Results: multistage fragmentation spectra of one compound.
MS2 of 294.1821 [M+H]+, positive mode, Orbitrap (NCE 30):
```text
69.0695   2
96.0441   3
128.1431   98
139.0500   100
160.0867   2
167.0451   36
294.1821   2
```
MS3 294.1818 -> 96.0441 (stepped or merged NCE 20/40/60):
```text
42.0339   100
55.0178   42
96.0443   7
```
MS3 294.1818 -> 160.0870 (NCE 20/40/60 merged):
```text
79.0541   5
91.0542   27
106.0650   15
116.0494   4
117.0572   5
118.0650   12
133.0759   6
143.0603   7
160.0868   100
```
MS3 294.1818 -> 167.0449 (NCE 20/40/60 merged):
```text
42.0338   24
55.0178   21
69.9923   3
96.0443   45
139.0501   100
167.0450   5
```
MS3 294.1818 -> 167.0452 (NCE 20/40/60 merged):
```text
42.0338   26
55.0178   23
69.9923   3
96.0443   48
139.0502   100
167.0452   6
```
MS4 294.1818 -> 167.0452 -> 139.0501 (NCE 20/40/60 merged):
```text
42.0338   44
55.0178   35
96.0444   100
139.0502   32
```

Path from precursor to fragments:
C15H24N3O3+ -(C10H18N2O2)-> C5H6NO+
C15H24N3O3+ -(C8H17N)-> C7H7N2O3+ -(CO)-> C6H7N2O2+
- Anyone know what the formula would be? C15H23N3O3
- Structure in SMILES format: Cc1[nH]c(=O)[nH]c(=O)c1CC(=O)N1CC(C)CCCC1C
